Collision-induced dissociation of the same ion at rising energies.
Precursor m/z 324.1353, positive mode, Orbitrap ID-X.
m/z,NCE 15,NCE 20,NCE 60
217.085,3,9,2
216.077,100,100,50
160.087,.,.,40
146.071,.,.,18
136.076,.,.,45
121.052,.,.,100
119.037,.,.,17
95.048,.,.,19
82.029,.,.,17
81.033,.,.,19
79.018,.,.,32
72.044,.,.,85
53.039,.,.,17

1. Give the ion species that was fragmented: [M+H]+
2. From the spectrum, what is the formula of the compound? C18H17N3O3
3. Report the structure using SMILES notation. Cc1ccccc1OCc1ccc(-c2nc(C#N)c(N(C)C)o2)o1
